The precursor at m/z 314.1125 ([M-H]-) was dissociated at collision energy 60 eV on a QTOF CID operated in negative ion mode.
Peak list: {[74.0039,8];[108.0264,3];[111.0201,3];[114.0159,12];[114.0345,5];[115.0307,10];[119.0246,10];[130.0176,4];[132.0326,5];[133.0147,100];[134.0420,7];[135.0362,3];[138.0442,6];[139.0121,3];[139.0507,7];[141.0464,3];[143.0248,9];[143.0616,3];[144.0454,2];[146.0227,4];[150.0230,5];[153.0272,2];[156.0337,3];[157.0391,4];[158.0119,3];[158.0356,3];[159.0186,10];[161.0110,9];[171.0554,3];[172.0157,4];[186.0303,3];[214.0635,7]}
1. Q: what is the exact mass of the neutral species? 315.1195
2. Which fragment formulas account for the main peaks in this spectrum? 161.0110 C6H2F3NO-; 159.0186 C6H2F3N2-; 139.0507 C6H7N2O2-; 138.0442 C6H6N2O2-; 133.0147 C5H2F3N-; 119.0246 C6H3N2O-; 114.0159 C5H2F2N-; 74.0039 C5N-
3. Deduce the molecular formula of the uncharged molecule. C14H16F3N3O2
4. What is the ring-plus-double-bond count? 7
5. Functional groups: amide, trifluoromethyl
6. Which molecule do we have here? N-cyclopropyl-2-{N-cyclopropyl-1-[5-(trifluoromethyl)-1H-pyrrol-3-yl]formamido}acetamide
7. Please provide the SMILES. O=C(CN(C(=O)c1c[nH]c(C(F)(F)F)c1)C1CC1)NC1CC1
